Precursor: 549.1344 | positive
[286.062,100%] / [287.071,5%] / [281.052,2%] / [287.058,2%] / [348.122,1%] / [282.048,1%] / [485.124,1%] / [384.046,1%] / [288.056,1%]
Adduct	[2M+Na]+
Formula	C12H13N3O2S
Fragments	286.062 C12H13N3NaO2S+
Instrument	Bruker timsTOF Pro 2
Collision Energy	40 eV
Ccs	219.7
